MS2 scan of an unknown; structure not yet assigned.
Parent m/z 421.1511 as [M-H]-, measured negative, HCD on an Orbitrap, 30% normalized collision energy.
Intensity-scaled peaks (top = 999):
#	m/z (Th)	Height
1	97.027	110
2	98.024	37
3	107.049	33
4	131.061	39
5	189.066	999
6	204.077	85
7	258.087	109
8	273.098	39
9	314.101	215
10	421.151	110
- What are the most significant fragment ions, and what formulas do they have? 273.098 C13H13N4O3-; 258.087 C13H12N3O3-; 204.077 C10H10N3O2-; 107.049 C7H7O-; 97.027 C3H3N3O-
- what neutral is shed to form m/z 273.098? C9H8O2
- Determine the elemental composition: C22H22N4O5
- Unsaturation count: 14
- Propose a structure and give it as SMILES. COc1ccc(N2CC(c3nnc(NC(=O)COc4ccc(C)cc4)o3)CC2=O)cc1
